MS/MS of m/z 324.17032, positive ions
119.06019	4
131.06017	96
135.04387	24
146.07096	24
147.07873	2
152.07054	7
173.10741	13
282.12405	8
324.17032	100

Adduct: [M+H]+
Candidate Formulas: C11H22F5N3O2 (-0.5 ppm), C19H21N3O2 (-1.0 ppm), C10H23FN7O2P (-1.4 ppm), C14H24F3N3S (-3.9 ppm); 14 CHNOPSFCl formulas within 5 ppm
Formula: C19H21N3O2
Fragments: 282.12405 C16H16N3O2+; 173.10741 C11H13N2+; 146.07096 C8H8N3+; 135.04387 C8H7O2+; 131.06017 C8H7N2+
Neutral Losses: C3H6 (propene) to 282.12405
Diagnostic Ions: 135.04387 = methylenedioxybenzyl or methoxybenzoyl
Smiles: COc1ccccc1C(=O)NCc1ccc2c(c1)ncn2C(C)C
Name: 2-METHOXY-N-{[1-(PROPAN-2-YL)-1H-1,3-BENZODIAZOL-5-YL]METHYL}BENZAMIDE
Instrument: Orbitrap ID-X
Collision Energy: NCE 20/45/60 merged
